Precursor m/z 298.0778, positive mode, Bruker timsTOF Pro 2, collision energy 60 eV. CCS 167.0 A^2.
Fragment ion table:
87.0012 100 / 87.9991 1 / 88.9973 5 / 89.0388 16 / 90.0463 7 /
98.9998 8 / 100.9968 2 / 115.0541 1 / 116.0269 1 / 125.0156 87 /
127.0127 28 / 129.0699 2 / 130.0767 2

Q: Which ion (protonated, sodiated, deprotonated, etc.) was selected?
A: [M+H]+
Q: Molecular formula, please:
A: C13H16ClN3OS
Q: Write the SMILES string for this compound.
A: c1cc(Cl)ccc1CC(C)(CO)NCc1nncs1
